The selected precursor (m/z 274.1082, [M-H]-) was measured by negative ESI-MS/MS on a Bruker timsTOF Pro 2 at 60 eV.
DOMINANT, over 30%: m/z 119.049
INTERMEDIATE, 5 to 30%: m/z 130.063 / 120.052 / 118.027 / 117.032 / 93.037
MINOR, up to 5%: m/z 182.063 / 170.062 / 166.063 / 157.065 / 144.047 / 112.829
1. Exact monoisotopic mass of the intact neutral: 275.1158
2. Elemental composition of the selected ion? C15H16NO4-
3. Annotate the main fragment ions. 130.063 C6H10O3-, 119.049 C8H7O-, 117.032 C8H5O-
4. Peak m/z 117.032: C8H5O-
5. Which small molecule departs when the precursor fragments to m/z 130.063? C9H6NO
6. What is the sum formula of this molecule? C15H17NO4
7. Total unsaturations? 8
8. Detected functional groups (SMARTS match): carboxylic acid, tertiary amine, benzene ring, morpholine, furan
9. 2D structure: O=C(O)CC1CN(Cc2coc3ccccc23)CCO1
